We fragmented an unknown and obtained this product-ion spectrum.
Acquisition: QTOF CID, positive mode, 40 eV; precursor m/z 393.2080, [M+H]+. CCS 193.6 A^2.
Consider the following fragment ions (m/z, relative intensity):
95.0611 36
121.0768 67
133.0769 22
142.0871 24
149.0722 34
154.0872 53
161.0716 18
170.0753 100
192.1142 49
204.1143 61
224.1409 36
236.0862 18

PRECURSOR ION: C18H29N6O2S+
FRAGMENTS: 204.1143 C11H14N3O+; 192.1142 C10H14N3O+; 170.0753 C7H12N3S+; 154.0872 C8H12NO2+; 121.0768 C7H9N2+
FORMULA: C18H28N6O2S
RDBE: 8
GROUPS: lactam, methoxy, pyrazole
SMILES: C1(=O)CC(CNc2nc(C(C)(C)C)ns2)C(c2cnn(C)c2)N1CCOC
